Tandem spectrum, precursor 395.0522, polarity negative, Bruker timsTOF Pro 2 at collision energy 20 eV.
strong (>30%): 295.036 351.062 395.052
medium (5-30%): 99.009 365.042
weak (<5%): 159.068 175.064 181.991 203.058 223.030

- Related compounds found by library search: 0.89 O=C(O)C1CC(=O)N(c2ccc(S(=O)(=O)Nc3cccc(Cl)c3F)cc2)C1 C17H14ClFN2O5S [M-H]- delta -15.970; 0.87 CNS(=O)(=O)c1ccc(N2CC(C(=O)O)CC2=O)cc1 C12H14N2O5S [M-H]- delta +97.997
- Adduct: [M-H]-
- How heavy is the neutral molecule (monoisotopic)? 396.0591
- Formulas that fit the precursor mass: C17H14F2N2O5S (+0.8 ppm), C13H20ClF3O6S (-6.7 ppm), C10H6F6N10O (-9.0 ppm); 233 CHNOPSFCl formulas within 10 ppm
- Neutral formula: C17H14F2N2O5S
- Which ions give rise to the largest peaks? 365.042 C16H11F2N2O4S-, 351.062 C16H13F2N2O3S-, 99.009 C4H3O3-
- Observed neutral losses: CH2O (formaldehyde) to 365.042; CO2 (carbon dioxide) to 351.062
- SMILES: O=C(O)C1CC(=O)N(c2ccc(S(=O)(=O)Nc3c(F)cccc3F)cc2)C1
